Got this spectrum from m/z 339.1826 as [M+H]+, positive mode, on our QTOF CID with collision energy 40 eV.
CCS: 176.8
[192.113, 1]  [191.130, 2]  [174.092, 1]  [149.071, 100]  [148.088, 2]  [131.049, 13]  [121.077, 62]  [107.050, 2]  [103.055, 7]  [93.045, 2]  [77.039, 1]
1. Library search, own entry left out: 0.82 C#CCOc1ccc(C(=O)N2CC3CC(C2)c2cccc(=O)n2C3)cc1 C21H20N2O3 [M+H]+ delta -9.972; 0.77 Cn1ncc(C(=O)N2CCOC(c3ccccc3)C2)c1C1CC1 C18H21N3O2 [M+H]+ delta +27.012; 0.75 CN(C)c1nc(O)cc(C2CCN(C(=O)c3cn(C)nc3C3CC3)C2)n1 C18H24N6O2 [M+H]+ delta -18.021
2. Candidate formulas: C15H30O6S (-2.9 ppm), C19H22N4O2 (+3.1 ppm), C14H22F4N4O (+6.9 ppm), C17H32Cl2O2 (-7.7 ppm); 36 CHNOPSFCl formulas within 10 ppm
3. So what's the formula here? C19H22N4O2
4. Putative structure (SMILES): Cc1nccc(CCC(=O)N2CCNC(=O)CC2c2ccccc2)n1
